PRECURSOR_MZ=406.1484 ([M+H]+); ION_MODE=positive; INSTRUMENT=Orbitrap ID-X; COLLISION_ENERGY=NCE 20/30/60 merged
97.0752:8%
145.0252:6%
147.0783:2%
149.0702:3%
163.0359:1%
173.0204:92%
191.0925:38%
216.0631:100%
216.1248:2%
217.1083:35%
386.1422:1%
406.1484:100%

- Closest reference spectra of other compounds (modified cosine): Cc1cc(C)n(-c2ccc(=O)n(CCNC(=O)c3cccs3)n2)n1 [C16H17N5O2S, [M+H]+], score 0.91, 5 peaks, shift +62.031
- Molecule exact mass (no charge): 405.1413
- Provide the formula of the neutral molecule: C19H18F3N5O2
- Top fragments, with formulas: 217.1083 C11H13N4O+, 216.0631 C10H9F3NO+, 191.0925 C9H11N4O+, 173.0204 C8H4F3O+
- Annotated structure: Cc1cc(C)n(-c2ccc(=O)n(CCNC(=O)c3cccc(C(F)(F)F)c3)n2)n1
